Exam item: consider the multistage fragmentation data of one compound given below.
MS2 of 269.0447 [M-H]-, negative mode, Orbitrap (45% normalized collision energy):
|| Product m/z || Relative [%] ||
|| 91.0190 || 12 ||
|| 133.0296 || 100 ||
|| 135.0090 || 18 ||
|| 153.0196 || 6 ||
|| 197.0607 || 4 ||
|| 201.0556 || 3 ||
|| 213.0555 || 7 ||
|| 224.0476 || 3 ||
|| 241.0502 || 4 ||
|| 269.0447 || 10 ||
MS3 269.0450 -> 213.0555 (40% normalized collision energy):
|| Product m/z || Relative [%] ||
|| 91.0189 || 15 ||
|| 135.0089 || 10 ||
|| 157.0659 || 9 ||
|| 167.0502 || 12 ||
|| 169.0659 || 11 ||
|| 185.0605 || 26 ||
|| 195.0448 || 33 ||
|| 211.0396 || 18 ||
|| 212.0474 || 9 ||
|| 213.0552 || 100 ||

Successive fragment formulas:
C15H9O5- -(C2O2)-> C13H9O3-
{"formula": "C15H10O5", "np_class": "Shikimates and Phenylpropanoids / Flavonoids / Flavones", "smiles": "c1c(-c2ccc(O)c(O)c2)oc2cc(O)ccc2c1=O", "name": "7,3',4'-Trihydroxyflavone", "reported_from": "Vicia faba, Trigonella foenum-graecum, Sophora mollis, Baptisia simplicifolia, among others"}
